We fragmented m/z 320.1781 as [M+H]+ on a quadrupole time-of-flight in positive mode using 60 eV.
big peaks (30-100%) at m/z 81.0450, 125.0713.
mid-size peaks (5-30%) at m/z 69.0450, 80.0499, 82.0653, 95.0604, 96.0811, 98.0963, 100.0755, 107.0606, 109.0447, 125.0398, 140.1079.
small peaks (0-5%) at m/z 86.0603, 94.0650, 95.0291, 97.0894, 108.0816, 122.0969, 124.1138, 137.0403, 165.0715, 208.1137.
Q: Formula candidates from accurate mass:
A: C11H24F3N3O4 (-3.3 ppm), C17H22FN3O2 (+3.8 ppm), C12H23ClFN7 (+6.5 ppm), C15H30NO2PS (-8.3 ppm); 24 CHNOPSFCl formulas within 10 ppm
Q: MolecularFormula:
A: C17H22FN3O2
Q: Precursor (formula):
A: C17H23FN3O2+
Q: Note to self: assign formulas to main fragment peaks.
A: 125.0713 C6H9N2O+; 107.0606 C6H7N2+; 100.0755 C5H10NO+; 81.0450 C4H5N2+; 69.0450 C3H5N2+
Q: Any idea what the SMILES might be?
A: OC(CN1CCC(Oc2ccc(F)cc2)CC1)Cn1cccn1
